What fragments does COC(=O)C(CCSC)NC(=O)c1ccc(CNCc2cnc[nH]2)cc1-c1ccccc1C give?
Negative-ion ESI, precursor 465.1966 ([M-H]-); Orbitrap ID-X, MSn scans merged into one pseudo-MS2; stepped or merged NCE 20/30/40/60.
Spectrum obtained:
"Mass","norm. int. [%]"
"465.195","27"
"433.169","53"
"385.158","51"
"353.131","100"
"46.996","46"
